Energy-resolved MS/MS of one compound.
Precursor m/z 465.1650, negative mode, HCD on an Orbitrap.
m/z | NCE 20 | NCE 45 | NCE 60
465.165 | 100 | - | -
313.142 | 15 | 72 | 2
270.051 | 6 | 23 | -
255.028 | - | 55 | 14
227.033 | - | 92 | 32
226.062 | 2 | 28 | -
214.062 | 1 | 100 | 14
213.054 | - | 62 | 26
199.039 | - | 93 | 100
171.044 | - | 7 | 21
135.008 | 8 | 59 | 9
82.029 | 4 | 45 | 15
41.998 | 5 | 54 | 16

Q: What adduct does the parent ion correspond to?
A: [M-H]-
Q: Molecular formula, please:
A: C25H26N2O7
Q: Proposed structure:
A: c1(C(=O)C2=C(O)C(=O)N(c3cc(C)on3)C2c2ccc(OCCC(C)C)c(OC)c2)ccco1
